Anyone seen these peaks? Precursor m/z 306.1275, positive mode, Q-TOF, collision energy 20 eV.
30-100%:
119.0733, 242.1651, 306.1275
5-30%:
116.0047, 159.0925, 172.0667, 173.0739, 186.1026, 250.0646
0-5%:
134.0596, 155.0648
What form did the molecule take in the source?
[M+H-H2O]+
Determine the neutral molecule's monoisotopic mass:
323.1304
Formulas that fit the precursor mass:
C15H18F5NO (-0.2 ppm), C15H21N3O3S (+1.3 ppm), C16H14FN7 (+4.1 ppm), C12H19F2N3O5 (+4.7 ppm), C13H18FN7S (-6.4 ppm); 42 CHNOPSFCl formulas within 10 ppm
Neutral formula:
C15H21N3O3S
Present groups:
alcohol, aniline nitrogen, sulfonamide, benzene ring, imidazole
What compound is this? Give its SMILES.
C(C)C(C)n1cnc(S(=O)(=O)Nc2cc(CO)ccc2C)c1
